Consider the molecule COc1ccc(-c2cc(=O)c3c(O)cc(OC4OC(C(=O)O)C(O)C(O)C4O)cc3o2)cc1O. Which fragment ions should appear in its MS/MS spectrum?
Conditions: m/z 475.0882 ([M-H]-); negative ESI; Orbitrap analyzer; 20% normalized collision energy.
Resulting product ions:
59.013[63] <C2H3O2->; 85.029[127] <C4H5O2->; 103.003[74] <C3H3O4->; 113.024[891] <C5H5O3->; 175.024[396] <C6H7O6->; 299.055[999] <C16H11O6->; 475.087[249] <C22H19O12->
